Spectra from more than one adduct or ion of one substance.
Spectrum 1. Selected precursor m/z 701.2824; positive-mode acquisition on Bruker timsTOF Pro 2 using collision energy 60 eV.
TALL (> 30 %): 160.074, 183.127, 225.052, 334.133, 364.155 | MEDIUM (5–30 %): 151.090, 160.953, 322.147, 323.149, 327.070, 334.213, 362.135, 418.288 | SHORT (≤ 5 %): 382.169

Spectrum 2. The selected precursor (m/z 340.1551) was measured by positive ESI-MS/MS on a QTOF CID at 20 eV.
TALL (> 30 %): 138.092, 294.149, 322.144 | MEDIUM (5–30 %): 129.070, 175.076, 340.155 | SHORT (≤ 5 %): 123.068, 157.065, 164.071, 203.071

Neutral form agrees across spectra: 339.1466 from 701.2824 as [2M+Na]+, 339.1478 from 340.1551 as [M+H]+.
formula: C20H21NO4
fragments: from the [2M+Na]+ precursor, 362.135 C20H21NNaO4+; 225.052 C12H10NaO3+; 160.074 C8H11NNaO+
smiles: c1ccc(N(C)C(=O)CC2(C(=O)O)Cc3ccccc3C2)c(OC)c1
